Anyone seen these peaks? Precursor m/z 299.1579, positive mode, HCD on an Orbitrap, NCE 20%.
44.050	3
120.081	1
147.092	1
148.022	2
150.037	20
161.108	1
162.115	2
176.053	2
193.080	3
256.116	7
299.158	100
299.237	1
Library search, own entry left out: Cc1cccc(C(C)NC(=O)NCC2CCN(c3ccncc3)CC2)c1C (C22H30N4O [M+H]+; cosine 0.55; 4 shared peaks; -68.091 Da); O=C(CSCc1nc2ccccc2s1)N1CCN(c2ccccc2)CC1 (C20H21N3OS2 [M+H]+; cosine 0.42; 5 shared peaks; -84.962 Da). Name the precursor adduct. [M+H]+. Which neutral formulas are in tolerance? C18H22N2S (+0.9 ppm), C14H25ClF2O2 (-1.6 ppm), C15H23FN2OS (-3.0 ppm); 13 CHNOPSFCl formulas within 5 ppm. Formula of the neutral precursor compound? C18H22N2S. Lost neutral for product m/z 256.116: C2H5N. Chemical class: Piperazines. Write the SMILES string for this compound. Cc1ccc(Sc2ccccc2N2CCNCC2)c(C)c1. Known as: Vortioxetine.
